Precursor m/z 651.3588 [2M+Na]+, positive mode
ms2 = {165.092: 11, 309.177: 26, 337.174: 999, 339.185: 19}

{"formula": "C15H26N2O5", "precursor_ion": "C30H52N4NaO10+", "fragments": "337.174 C15H26N2NaO5+", "smiles": "COCC1(O)CCN(C(=O)CN2CCCCC(O)C2=O)CC1", "instrument": "Bruker timsTOF Pro 2", "collision_energy": "stepped 20/40/60 eV", "ccs": "249.7"}
